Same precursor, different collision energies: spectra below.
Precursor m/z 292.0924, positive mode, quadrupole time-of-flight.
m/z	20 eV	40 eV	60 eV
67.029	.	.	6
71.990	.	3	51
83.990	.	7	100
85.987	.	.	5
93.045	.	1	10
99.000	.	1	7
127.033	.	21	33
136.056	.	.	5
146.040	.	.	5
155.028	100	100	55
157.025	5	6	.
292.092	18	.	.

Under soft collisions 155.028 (C6H7N2OS+) leads; under hard collisions 83.990 (C3H2NS+) leads.
Question: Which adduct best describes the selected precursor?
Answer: [M+H]+
Question: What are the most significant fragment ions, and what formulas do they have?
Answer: 155.028 C6H7N2OS+; 127.033 C5H7N2S+; 83.990 C3H2NS+
Question: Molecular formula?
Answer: C14H14FN3OS
Question: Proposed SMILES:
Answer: CCNc1nc(C(=O)N2CCc3c(F)cccc32)cs1
